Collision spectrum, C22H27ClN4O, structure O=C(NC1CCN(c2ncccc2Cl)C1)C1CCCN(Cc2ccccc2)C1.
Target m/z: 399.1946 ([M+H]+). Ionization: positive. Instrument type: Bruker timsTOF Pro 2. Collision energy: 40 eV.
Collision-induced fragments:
> 30 %: 91.0548 [C7H7+] 174.1280 [C12H16N+] 181.0530 [C9H10ClN2+] 202.1229 [C13H16NO+]. 5–30 %: 134.0967 [C9H12N+] 141.0216 [C6H6ClN2+] 179.0377 [C9H8ClN2+] 399.1945 [C22H28ClN4O+].
